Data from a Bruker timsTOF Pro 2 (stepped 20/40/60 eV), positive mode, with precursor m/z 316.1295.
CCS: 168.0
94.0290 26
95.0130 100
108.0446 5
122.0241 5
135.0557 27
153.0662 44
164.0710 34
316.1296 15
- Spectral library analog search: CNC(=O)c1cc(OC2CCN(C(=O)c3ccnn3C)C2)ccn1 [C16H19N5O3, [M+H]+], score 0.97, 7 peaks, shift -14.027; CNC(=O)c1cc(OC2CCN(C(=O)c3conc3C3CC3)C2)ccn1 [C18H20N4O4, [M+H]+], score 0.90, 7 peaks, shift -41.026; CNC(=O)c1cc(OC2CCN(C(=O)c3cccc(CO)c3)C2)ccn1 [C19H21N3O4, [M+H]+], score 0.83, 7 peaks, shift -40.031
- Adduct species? [M+H]+
- What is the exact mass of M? 315.1219
- Best-fit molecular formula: C16H17N3O4
- Top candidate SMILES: CNC(=O)c1cc(OC2CCN(C(=O)c3ccco3)C2)ccn1
